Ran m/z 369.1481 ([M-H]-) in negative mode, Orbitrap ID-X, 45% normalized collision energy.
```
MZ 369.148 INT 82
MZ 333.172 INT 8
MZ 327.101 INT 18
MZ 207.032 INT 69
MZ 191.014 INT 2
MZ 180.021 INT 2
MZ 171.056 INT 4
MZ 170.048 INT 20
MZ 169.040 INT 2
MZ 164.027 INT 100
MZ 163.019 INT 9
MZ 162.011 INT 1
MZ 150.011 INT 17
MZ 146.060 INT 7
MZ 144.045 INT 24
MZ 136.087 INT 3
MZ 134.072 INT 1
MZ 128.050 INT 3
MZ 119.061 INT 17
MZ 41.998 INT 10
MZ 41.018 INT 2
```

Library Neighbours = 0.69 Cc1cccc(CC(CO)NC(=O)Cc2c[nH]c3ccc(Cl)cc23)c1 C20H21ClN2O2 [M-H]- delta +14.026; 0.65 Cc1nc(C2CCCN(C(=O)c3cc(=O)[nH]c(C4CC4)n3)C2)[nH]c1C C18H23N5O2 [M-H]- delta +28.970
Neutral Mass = 370.1560
Candidate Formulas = C20H22F4O2 (-0.6 ppm), C20H23ClN4O (-1.8 ppm), C23H24F2S (-3.5 ppm); 44 CHNOPSFCl formulas within 5 ppm
Formula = C20H23ClN4O
Fragments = 327.101 C17H16ClN4O-, 207.032 C10H8ClN2O-, 164.027 C9H7ClN-, 150.011 C8H5ClN-, 119.061 C7H7N2-
Rdbe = 11
Groups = amide, benzene ring, indole, pyrazole, aryl chloride
Smiles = CC(C)n1cc2c(n1)C(NC(=O)Cc1c[nH]c3cccc(Cl)c13)CCC2
